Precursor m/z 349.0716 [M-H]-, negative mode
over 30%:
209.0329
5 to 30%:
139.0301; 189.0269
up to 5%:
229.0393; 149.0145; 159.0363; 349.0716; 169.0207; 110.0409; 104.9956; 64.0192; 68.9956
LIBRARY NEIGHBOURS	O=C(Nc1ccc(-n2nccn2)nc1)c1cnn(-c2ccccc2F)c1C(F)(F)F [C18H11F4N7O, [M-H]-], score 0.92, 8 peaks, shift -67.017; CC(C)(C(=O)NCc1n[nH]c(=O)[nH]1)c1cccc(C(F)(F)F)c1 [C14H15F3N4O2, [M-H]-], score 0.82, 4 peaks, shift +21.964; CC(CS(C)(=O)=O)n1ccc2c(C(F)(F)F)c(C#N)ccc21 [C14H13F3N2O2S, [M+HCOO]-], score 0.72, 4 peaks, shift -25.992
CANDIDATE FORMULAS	C16H10F4N4O (-0.6 ppm), C16H11ClN8 (-1.8 ppm), C12H17F2N4O2PS (+3.1 ppm); 62 CHNOPSFCl formulas within 5 ppm
FORMULA	C16H10F4N4O
PRECURSOR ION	C16H9F4N4O-
NAME	1-(2-fluorophenyl)-N-(pyridin-4-yl)-5-(trifluoromethyl)-1H-pyrazole-4-carboxamide
SMILES	O=C(Nc1ccncc1)c1cnn(-c2ccccc2F)c1C(F)(F)F
INSTRUMENT	Orbitrap ID-X, MSn scans merged into one pseudo-MS2
COLLISION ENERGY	NCE 20/30/40/60 merged
